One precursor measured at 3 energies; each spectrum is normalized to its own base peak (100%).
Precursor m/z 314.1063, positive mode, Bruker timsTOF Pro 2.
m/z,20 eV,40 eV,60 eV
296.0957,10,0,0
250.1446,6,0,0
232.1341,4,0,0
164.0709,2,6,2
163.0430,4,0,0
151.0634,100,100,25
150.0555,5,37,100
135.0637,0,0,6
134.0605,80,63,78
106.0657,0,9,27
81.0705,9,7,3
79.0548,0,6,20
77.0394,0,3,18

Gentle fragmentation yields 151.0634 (C8H9NO2+) as the main ion, while stronger fragmentation makes 150.0555 (C8H8NO2+) the main ion.
Q: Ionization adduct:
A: [M+H]+
Q: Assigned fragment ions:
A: 296.0957 C14H18NO4S+, 151.0634 C8H9NO2+, 150.0555 C8H8NO2+, 134.0605 C8H8NO+, 106.0657 C7H8N+, 79.0548 C6H7+, 77.0394 C6H5+
Q: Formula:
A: C14H19NO5S
Q: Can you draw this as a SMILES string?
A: CN(c1ccc(C(=O)O)cc1)S(=O)(=O)CC1CCCCO1
